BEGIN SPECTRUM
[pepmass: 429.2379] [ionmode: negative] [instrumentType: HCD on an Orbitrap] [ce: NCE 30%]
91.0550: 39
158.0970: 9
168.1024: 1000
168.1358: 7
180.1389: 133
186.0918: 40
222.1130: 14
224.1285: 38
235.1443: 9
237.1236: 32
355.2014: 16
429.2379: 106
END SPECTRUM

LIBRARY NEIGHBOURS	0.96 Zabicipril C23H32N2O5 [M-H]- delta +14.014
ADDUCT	[M-H]-
NEUTRAL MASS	430.2468
CANDIDATE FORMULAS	C27H39ClS (-2.1 ppm), C24H34N2O5 (-3.7 ppm), C18H40FN2O4PS (+5.0 ppm); 44 CHNOPSFCl formulas within 5 ppm
FORMULA	C24H34N2O5
FRAGMENTS	237.1236 C12H17N2O3-; 224.1285 C12H18NO3-; 186.0918 C12H12NO-; 180.1389 C11H18NO-; 168.1024 C9H14NO2-; 91.0550 C7H7-
CLASS	Organic acids and derivatives > Carboxylic acids and derivatives > Amino acids, peptides, and analogues
NAME	trandolapril
SMILES	CCOC(=O)C(CCc1ccccc1)NC(C)C(=O)N1C(C(=O)O)CC2CCCCC21
